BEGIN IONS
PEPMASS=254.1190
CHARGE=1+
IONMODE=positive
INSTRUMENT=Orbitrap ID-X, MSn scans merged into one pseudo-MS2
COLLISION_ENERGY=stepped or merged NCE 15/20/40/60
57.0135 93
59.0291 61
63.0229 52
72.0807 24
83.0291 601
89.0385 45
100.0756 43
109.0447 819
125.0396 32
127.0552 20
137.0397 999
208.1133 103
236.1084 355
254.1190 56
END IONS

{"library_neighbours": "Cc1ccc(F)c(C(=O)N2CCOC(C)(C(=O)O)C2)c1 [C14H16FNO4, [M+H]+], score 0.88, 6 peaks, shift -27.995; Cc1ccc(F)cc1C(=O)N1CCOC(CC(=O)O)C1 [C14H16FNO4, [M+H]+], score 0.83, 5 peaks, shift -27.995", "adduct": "[M+H]+", "candidate_formulas": "C13H16FNO3 (+1.2 ppm), C9H15N7S (+3.0 ppm), C10H17F2NO4 (-3.3 ppm); 8 CHNOPSFCl formulas within 5 ppm", "formula": "C13H16FNO3", "precursor_ion": "C13H17FNO3+", "fragments": "236.1084 C13H15FNO2+; 208.1133 C12H15FNO+; 137.0397 C8H6FO+; 109.0447 C7H6F+; 63.0229 C5H3+", "neutral_losses": "H2O (water) to 236.1084, CH2O2 (formic acid (or H2O + CO)) to 208.1133", "groups": "carboxylic acid; amide; benzene ring; aryl fluoride", "smiles": "Cc1cc(F)ccc1C(=O)NCC(C)(C)C(=O)O"}
